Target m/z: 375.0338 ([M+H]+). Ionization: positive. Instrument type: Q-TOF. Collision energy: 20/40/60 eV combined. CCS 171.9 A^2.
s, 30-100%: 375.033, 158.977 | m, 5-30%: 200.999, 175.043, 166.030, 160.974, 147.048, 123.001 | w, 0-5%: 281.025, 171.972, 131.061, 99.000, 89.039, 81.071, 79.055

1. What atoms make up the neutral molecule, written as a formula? C15H16Cl2N2O3S
2. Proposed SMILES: O=S1(=O)CCCC(Cc2nc(Cc3c(Cl)cccc3Cl)no2)C1
3. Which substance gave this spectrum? 3-({3-[(2,6-dichlorophenyl)methyl]-1,2,4-oxadiazol-5-yl}methyl)-1lambda6-thiane-1,1-dione
